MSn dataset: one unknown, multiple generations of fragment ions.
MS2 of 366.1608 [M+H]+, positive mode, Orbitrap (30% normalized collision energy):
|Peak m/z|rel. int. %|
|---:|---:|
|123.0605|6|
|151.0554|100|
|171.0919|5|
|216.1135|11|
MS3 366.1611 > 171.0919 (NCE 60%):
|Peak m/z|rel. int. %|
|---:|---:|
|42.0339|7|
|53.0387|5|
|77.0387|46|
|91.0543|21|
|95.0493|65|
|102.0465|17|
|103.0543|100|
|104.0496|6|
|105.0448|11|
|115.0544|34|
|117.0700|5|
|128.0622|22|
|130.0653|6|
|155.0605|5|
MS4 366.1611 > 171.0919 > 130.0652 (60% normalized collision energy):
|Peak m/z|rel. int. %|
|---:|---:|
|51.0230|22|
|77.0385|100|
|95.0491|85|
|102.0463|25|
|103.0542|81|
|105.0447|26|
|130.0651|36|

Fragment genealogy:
C21H21FN3O2+ -(C10H10FNO2)-> C11H11N2+ -(C2H3N)-> C9H8N+
Formula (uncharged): C21H20FN3O2. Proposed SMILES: Fc1ccc2c(c1)C(NC(=O)Cn1cc(-c3ccccc3)c(C)n1)CCO2.
